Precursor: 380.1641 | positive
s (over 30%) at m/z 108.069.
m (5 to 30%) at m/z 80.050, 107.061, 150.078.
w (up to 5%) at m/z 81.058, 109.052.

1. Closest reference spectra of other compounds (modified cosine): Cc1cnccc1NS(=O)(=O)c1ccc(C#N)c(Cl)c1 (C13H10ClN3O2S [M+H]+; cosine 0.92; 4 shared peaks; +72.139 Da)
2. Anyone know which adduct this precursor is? [M+NH4]+
3. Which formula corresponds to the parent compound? C18H22N2O4S
4. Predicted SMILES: COc1ccc(C(C)C)cc1S(=O)(=O)Nc1ccc(NC(C)=O)cc1
5. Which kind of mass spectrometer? Bruker timsTOF Pro 2
6. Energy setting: 60 eV
7. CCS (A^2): 194.9
